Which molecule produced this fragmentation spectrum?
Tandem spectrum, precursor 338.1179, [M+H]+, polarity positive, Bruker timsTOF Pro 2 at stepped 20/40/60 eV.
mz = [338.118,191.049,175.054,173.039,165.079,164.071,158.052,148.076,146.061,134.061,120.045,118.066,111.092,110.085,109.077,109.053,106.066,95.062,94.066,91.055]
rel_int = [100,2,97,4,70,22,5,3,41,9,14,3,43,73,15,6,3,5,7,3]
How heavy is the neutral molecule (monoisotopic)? 337.1096
Precursor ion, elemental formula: C15H20N3O4S+
Formula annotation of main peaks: 165.079 C9H11NO2+; 164.071 C9H10NO2+; 146.061 C9H8NO+; 134.061 C8H8NO+; 120.045 C7H6NO+; 111.092 C6H11N2+; 110.085 C6H10N2+; 109.077 C6H9N2+
What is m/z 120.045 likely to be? C7H6NO+
Which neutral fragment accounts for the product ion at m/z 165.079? C6H9N2O2S
What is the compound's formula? C15H19N3O4S
Compute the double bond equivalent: 8
Groups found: alcohol, aniline nitrogen, sulfonamide, benzene ring, pyrazole
Translate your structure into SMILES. Cc1nn(C)c(C)c1S(=O)(=O)N1CC(CO)Oc2ccccc21
Record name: {4-[(1,3,5-trimethyl-1H-pyrazol-4-yl)sulfonyl]-3,4-dihydro-2H-1,4-benzoxazin-2-yl}methanol
